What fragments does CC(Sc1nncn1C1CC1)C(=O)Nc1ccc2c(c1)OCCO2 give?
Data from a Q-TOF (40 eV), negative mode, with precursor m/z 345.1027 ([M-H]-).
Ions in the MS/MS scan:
(98.9903,100)
(108.0566,11)
(140.0289,78)
(229.0735,12)
